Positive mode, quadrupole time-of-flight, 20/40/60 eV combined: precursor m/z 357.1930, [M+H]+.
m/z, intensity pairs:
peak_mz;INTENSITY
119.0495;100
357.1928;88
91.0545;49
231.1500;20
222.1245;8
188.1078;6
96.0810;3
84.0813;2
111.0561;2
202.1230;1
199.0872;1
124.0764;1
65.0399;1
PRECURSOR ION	C19H25N4O3+
FRAGMENTS	231.1500 C14H19N2O+; 222.1245 C11H16N3O2+; 188.1078 C12H14NO+; 119.0495 C8H7O+; 91.0545 C7H7+
FORMULA	C19H24N4O3
RDBE	10
SMILES	Cc1cc(NC(=O)CN2CCC(NC(=O)c3ccccc3C)CC2)no1
